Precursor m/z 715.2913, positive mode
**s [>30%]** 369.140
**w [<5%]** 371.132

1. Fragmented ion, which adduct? [2M+Na]+
2. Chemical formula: C16H21F3N2O3
3. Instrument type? Bruker timsTOF Pro 2
4. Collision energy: 20 eV
5. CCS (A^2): 254.0
